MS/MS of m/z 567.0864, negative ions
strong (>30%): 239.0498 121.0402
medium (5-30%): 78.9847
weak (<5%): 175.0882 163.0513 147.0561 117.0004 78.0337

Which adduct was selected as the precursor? [2M-H]-. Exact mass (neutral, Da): 284.0467. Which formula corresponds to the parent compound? C11H12N2O5S. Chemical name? 6-[(1,1-dioxo-1lambda6-thiolan-3-yl)carbamoyl]pyridine-2-carboxylic acid. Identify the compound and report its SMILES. O=C(O)c1cccc(C(=O)NC2CCS(=O)(=O)C2)n1. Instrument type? Bruker timsTOF Pro 2. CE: 60 eV. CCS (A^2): 228.8.
